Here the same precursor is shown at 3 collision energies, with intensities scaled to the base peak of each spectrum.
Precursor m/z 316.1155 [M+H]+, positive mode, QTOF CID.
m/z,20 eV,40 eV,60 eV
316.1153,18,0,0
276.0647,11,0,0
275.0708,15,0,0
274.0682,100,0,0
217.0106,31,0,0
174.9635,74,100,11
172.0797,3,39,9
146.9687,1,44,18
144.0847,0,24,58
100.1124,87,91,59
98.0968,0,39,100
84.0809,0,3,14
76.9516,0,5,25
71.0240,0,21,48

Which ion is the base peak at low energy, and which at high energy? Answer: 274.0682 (C10H16N3O2S2+) and 98.0968 (C6H12N+), respectively.
{"formula": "C13H21N3O2S2", "name": "1-(azepan-1-yl)-2-{[5-(propan-2-yloxy)-1,3,4-thiadiazol-2-yl]sulfanyl}ethan-1-one", "smiles": "CC(C)Oc1nnc(SCC(=O)N2CCCCCC2)s1"}
